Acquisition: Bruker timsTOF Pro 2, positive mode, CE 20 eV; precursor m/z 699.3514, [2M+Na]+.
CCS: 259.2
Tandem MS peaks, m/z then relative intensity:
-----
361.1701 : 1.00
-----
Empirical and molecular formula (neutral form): C18H24F2N2O2
